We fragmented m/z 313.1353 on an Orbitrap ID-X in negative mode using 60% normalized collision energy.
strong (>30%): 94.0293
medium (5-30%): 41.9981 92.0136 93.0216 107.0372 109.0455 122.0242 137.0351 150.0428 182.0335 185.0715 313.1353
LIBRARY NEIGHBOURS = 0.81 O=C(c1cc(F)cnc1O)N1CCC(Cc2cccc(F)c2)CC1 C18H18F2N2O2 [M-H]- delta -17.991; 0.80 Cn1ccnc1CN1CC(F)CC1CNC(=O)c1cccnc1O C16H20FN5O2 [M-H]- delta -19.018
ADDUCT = [M-H]-
FORMULA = C18H19FN2O2
FRAGMENTS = 185.0715 C11H9N2O-; 122.0242 C6H4NO2-; 94.0293 C5H4NO-
GROUPS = amide, benzene ring, pyridine, piperidine, aryl fluoride
SMILES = O=C(c1ccc[nH]c1=O)N1CCC(Cc2ccc(F)cc2)CC1
